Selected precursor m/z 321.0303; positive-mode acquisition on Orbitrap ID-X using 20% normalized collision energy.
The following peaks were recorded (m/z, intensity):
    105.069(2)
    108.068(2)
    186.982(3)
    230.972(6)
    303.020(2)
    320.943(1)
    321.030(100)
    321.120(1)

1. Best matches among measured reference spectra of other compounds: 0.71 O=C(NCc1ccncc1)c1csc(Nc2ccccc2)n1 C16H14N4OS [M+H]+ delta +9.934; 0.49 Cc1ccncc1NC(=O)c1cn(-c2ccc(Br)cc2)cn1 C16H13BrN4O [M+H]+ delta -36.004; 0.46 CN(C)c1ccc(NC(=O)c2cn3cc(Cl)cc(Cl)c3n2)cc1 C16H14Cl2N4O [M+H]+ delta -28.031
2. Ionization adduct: [M+H]+
3. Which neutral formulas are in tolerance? C14H10Cl2N4O (-0.4 ppm), C10H13N2O6PS (-0.5 ppm), C8H16O9S2 (-1.7 ppm), C9H10Cl2F4N4 (+3.6 ppm); 53 CHNOPSFCl formulas within 5 ppm
4. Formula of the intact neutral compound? C14H10Cl2N4O
5. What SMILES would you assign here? O=C(NCc1ccncc1)c1cn2cc(Cl)cc(Cl)c2n1
